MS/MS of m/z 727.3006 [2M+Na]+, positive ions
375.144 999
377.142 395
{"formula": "C18H25ClN2O3", "precursor_ion": "C36H50Cl2N4NaO6+", "instrument": "Bruker timsTOF Pro 2", "collision_energy": "40 eV", "ccs": "265.0"}
